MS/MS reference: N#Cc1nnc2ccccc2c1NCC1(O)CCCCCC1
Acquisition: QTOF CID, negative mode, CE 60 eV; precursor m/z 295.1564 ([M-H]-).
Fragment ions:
115.030 4
116.037 5
126.035 100
142.041 10 C8H4N3-
154.041 5 C9H4N3-
167.036 18 C9H3N4-
169.052 25 C9H5N4-
